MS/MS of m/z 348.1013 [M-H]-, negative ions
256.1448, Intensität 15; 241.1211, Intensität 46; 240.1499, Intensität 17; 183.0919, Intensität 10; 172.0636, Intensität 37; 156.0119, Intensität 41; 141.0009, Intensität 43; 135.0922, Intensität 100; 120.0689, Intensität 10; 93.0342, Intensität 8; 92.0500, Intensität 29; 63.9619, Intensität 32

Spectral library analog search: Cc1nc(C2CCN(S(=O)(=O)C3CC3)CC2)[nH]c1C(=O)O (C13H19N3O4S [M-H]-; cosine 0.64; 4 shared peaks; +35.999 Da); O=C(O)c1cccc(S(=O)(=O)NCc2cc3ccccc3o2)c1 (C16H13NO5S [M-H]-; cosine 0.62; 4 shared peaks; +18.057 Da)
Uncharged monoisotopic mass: 349.1096
Formula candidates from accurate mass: C11H19F4N3O3S (+0.7 ppm), C11H17ClF5N5 (-2.0 ppm), C16H19N3O4S (-3.0 ppm), C10H18F3N3O7 (-3.2 ppm), C13H21Cl2N5O2 (+3.9 ppm); 41 CHNOPSFCl formulas within 5 ppm
So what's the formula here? C16H19N3O4S
Seeing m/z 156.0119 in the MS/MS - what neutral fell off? C10H12N2O2
Molecular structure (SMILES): Cc1[nH]c(C2CCN(S(=O)(=O)c3ccccc3)CC2)nc1C(=O)O
Instrument: Orbitrap ID-X
Collision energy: NCE 60
